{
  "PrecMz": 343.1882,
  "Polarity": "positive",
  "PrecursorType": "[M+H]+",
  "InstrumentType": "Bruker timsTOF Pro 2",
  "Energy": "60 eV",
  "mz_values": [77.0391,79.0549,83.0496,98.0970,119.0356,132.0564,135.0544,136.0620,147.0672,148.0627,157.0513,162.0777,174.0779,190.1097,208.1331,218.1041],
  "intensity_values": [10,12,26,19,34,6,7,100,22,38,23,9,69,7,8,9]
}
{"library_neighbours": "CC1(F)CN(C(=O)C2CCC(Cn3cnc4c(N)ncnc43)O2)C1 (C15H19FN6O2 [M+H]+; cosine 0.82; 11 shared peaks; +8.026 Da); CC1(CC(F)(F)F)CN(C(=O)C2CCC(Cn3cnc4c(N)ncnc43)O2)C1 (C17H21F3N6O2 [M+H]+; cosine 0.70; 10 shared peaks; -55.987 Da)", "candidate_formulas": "C17H22N6O2 (+1.5 ppm), C13H30N2O6S (-4.5 ppm), C13H28ClFN4O3 (-7.2 ppm), C15H21F3N6 (+8.6 ppm); 46 CHNOPSFCl formulas within 10 ppm", "formula": "C17H22N6O2", "fragments": "174.0779 C8H8N5+, 148.0627 C6H6N5+, 136.0620 C5H6N5+", "rdbe": "10", "smiles": "Nc1ncnc2c1ncn2CC1CCC(C(=O)N(C2CC2)C2CC2)O1"}
